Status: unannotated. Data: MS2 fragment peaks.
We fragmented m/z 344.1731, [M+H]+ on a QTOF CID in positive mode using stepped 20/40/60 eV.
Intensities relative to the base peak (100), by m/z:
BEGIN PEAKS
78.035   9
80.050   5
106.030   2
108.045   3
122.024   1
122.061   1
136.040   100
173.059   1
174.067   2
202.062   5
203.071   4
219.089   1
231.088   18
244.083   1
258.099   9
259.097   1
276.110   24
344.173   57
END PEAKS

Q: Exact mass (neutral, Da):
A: 343.1644
Q: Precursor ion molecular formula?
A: C17H22N5O3+
Q: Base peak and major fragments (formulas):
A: 276.110 C12H14N5O3+, 258.099 C12H12N5O2+, 231.088 C11H11N4O2+, 202.062 C10H8N3O2+, 136.040 C7H6NO2+, 80.050 C5H6N+, 78.035 C5H4N+
Q: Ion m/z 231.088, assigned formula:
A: C11H11N4O2+
Q: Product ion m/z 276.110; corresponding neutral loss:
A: C5H8
Q: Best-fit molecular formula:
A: C17H21N5O3
Q: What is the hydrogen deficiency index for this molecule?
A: 10
Q: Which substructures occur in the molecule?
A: amide, methoxy, pyridine, pyrazole
Q: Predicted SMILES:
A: COc1ncccc1C(=O)Nc1cnn(CC(=O)NC2CCCC2)c1
